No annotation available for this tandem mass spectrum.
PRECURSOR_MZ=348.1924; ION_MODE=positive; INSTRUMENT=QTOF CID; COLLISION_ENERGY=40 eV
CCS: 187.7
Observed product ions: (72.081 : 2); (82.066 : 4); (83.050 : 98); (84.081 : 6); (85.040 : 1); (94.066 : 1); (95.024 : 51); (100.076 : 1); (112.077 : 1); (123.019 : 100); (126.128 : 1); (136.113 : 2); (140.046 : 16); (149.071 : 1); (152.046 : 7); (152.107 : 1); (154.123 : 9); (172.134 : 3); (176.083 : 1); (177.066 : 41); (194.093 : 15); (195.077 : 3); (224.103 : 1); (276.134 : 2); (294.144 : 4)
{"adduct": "[M+H]+", "neutral_mass": "347.1845", "precursor_ion": "C18H26N3O4+", "fragments": "123.019 C5H3N2O2+; 95.024 C4H3N2O+; 83.050 C5H7O+", "formula": "C18H25N3O4", "groups": "amide, morpholine", "smiles": "CCC1CN(C(=O)c2cnc(OCC3CC3)cn2)CC2(CCOC2)O1"}
